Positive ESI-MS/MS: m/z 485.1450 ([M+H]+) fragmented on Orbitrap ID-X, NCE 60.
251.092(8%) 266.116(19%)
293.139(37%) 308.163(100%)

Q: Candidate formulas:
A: C24H22F2N4O3S (-0.7 ppm), C17H28ClF2N6O2PS (-2.4 ppm), C21H23F3N4O4S (-3.1 ppm), C20H31Cl2F5OS (-3.2 ppm), C16H30ClFO13 (+3.8 ppm); 208 CHNOPSFCl formulas within 5 ppm
Q: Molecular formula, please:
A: C24H22F2N4O3S
Q: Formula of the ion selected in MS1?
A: C24H23F2N4O3S+
Q: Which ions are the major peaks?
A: 293.139 C17H17N4O+
Q: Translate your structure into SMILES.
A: CC(C)NC(=O)c1ccc(-c2nc3cc(NS(=O)(=O)c4cc(F)cc(F)c4)ccc3n2C)cc1
Q: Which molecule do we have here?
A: 4-[5-(3,5-DIFLUOROBENZENESULFONAMIDO)-1-METHYL-1H-1,3-BENZODIAZOL-2-YL]-N-(PROPAN-2-YL)BENZAMIDE
